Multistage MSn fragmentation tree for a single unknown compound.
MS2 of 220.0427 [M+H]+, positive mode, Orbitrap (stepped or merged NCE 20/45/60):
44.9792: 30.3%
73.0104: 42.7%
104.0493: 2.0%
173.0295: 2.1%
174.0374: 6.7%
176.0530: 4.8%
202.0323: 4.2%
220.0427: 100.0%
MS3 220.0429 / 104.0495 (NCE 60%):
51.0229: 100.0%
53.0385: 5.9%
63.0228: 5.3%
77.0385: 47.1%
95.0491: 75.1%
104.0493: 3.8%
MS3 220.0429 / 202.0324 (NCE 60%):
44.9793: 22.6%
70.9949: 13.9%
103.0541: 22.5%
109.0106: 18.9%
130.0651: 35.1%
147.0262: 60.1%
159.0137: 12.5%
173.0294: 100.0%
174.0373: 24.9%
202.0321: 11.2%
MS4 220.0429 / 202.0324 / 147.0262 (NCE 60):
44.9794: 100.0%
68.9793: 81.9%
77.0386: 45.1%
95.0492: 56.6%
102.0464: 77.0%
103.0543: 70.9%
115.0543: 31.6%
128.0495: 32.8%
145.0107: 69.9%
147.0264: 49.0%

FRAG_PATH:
C11H10NO2S+, minus H2O gives C11H8NOS+, minus C2HNO gives C9H7S+
MolecularFormula: C11H9NO2S. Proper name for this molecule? 3-(5-methyl-1,3-thiazol-2-yl)benzoic acid. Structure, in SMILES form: Cc1cnc(-c2cccc(C(=O)O)c2)s1.
